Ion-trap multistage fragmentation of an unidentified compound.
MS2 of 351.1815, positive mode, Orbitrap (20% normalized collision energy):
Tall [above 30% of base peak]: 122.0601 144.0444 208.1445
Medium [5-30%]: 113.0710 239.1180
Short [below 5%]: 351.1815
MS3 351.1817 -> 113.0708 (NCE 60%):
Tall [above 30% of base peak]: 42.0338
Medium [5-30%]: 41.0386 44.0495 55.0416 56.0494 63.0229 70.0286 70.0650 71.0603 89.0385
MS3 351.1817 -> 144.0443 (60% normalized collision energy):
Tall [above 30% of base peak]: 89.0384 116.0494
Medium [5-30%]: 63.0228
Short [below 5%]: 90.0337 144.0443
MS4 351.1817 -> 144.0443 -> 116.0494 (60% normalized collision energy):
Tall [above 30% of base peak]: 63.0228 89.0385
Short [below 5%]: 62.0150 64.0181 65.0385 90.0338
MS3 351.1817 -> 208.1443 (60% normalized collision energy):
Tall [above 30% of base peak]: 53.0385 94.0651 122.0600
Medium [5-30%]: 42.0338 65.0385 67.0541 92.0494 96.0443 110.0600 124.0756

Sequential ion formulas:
C20H23N4O2+ -(C15H14N2O)-> C5H9N2O+
C20H23N4O2+ -(C11H17N3O)-> C9H6NO+ -(CO)-> C8H6N+
C20H23N4O2+ -(C9H5NO)-> C11H18N3O+
Question: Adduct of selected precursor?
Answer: [M+H]+
Question: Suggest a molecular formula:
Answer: C20H22N4O2
Question: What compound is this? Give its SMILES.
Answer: COc1ccc(CN2CCN(C(=O)c3c[nH]c4ccccc34)CC2)cn1
Question: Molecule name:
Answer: 3-{4-[(6-METHOXYPYRIDIN-3-YL)METHYL]PIPERAZINE-1-CARBONYL}-1H-INDOLE
